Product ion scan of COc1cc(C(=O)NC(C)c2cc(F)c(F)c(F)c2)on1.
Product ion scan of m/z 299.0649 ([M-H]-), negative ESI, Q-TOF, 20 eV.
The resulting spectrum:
65.998:999[C3NO-] 131.011:574[C6H2F3-] 208.021:318
